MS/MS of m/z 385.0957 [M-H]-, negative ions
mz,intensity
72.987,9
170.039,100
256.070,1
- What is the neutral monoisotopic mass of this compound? 386.1024
- Top-ranked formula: C16H17F3N4O2S
- Which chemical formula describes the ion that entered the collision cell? C16H16F3N4O2S-
- Which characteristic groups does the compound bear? urea, benzene ring, trifluoromethyl
- Tentative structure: CC(NC(=O)Nc1nnc(C2CCCO2)s1)c1cccc(C(F)(F)F)c1
- Instrument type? Bruker timsTOF Pro 2
- CE: 40 eV
- CCS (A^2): 196.1
